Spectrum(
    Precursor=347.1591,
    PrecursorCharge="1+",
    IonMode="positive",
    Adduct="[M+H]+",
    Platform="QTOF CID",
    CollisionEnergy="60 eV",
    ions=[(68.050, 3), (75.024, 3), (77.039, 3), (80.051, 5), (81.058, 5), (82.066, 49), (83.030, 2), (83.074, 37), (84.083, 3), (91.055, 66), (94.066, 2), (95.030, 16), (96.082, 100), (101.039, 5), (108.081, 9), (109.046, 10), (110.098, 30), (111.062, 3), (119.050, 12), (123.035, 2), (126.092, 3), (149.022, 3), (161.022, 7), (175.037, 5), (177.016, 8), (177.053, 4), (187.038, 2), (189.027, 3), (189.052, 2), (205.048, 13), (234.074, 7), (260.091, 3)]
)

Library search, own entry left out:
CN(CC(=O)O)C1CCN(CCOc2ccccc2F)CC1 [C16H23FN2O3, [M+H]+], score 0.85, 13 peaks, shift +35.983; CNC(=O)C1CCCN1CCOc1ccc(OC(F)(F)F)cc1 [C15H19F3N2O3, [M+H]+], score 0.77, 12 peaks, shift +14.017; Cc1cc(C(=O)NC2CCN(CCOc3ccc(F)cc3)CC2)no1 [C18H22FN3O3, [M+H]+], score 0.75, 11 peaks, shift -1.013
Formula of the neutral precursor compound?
C16H21F3N2O3
Which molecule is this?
N-(1-{2-[4-(trifluoromethoxy)phenoxy]ethyl}piperidin-4-yl)acetamide
Annotated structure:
CC(=O)NC1CCN(CCOc2ccc(OC(F)(F)F)cc2)CC1
